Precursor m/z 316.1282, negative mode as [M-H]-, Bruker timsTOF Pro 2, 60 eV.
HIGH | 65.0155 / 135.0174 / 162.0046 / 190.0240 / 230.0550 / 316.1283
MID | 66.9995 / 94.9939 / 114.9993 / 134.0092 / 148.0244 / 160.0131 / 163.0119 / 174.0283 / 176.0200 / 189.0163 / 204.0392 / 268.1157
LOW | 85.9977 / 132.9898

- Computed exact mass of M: 317.1351
- Which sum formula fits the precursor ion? C14H17F3N3O2-
- Assign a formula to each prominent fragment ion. 230.0550 C9H7F3N3O-, 204.0392 C7H5F3N3O-, 190.0240 C6H3F3N3O-, 163.0119 C5H2F3N2O-, 162.0046 C5HF3N2O-, 160.0131 C5HF3N3-, 135.0174 C4H2F3N2-, 134.0092 C4HF3N2-
- Give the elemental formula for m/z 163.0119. C5H2F3N2O-
- Which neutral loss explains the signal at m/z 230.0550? C5H10O
- Which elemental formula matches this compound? C14H18F3N3O2
- What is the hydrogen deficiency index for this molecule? 6
- Substructures: amide, pyrrolidine, pyrazole, trifluoromethyl
- Identify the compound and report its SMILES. O=C(c1cc(C(F)(F)F)n[nH]1)N1CCC(C2CCOCC2)C1
